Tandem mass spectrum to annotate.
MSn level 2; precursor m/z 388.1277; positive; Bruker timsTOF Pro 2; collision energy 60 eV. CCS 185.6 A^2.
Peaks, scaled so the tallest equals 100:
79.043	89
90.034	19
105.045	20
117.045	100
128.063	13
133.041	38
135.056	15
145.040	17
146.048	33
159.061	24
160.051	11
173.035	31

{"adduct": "[M+H]+", "neutral_mass": "387.1195", "precursor_ion": "C20H17F3N3O2+", "fragments": "173.035 C9H5N2O2+, 145.040 C8H5N2O+", "formula": "C20H16F3N3O2", "rdbe": "13", "groups": "amide, benzene ring, pyridine, pyrrolidine, trifluoromethyl", "smiles": "O=C(c1coc(-c2cccnc2)n1)N1CCCC1(c1ccccc1)C(F)(F)F"}
